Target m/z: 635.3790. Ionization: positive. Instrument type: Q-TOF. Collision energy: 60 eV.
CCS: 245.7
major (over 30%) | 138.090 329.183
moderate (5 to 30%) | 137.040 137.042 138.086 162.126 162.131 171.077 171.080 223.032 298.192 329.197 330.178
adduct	[2M+Na]+
formula	C17H26N2O3
fragments	329.183 C17H26N2NaO3+; 138.090 C6H13NNaO+
smiles	COc1ccc(C)cc1C(C)NC(=O)N1CCCC1(C)CO
name	2-(hydroxymethyl)-N-[1-(2-methoxy-5-methylphenyl)ethyl]-2-methylpyrrolidine-1-carboxamide
